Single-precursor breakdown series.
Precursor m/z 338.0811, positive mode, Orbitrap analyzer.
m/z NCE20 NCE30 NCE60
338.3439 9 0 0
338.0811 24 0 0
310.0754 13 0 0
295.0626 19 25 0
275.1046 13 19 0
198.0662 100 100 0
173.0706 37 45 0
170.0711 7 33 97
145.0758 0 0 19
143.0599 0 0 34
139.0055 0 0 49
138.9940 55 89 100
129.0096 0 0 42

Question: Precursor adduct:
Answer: [M+H]+
Question: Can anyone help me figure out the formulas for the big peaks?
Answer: 138.9940 C7H4ClO+
Question: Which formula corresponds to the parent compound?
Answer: C17H12ClN5O
Question: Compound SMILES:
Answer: Cc1ccc(-n2nnnc2C(C#N)C(=O)c2cccc(Cl)c2)cc1
